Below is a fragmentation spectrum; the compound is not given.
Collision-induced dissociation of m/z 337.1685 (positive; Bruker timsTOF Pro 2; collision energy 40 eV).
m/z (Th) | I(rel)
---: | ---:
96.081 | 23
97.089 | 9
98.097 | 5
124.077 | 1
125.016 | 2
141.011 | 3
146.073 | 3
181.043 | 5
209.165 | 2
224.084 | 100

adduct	[M+H]+
formula	C18H25ClN2O2
smiles	O=C(CN1CCC(Oc2ccccc2Cl)CC1)NCC1CCC1
